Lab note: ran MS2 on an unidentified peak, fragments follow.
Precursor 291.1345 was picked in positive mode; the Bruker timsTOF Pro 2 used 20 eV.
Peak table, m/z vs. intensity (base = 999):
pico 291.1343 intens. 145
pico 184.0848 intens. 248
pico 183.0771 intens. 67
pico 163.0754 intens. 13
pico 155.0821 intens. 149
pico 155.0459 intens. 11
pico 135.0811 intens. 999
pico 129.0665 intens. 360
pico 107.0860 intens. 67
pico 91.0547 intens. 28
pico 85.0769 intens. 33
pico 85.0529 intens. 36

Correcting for [M+H]+, the parent compound comes out at 291.1345 - 1.0073 = 290.1272 Da.
Candidate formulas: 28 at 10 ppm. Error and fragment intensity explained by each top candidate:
C15H18N2O4 +2.0 ppm, 98%
C12H19FN2O5 -2.0 ppm, 98%
C9H19N6O3P +5.5 ppm, 98%
Parsimony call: C15H18N2O4 (+2.0 ppm, RDBE 8) beats C12H19FN2O5, which covers the fragments equally but needs more heteroatom kinds.
Here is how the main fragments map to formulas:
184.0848 C8H12N2O3+, loss of C7H7O
183.0771 C8H11N2O3+, loss of C7H8O
155.0821 C7H11N2O2+, loss of C8H8O2
135.0811 C9H11O+, loss of C6H8N2O3
129.0665 C5H9N2O2+, loss of C10H10O2
107.0860 C8H11+, loss of C7H8N2O4
85.0769 C4H9N2+, loss of C11H10O4
85.0529 C4H7NO+, loss of C11H12NO3
Explained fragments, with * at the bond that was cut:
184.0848 *C(C)C(=O)N1CC2(CNC(=O)O2)C1
183.0771 *C(C)C(=O)N1CC2(CNC(=O)O2)C1
135.0811 *C(C)Oc1ccc(C)cc1
129.0665 *N1CC2(CNC(=O)O2)C1
So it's Cc1ccc(OC(C)C(=O)N2CC3(CNC(=O)O3)C2)cc1, which fits C15H18N2O4.
